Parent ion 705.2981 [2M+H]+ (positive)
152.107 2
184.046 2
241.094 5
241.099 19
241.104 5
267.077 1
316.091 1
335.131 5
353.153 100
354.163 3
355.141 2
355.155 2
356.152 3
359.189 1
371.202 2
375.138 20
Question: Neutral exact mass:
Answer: 352.1457
Question: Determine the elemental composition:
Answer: C17H24N2O4S
Question: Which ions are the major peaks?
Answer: 353.153 C17H25N2O4S+
Question: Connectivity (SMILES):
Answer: C1CN(CC2(CC(=O)O)CC2)CCN(S(=O)(=O)c2ccccc2)C1
Question: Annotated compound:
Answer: 2-(1-{[4-(benzenesulfonyl)-1,4-diazepan-1-yl]methyl}cyclopropyl)acetic acid
Question: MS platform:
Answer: Bruker timsTOF Pro 2
Question: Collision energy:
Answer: stepped 20/40/60 eV
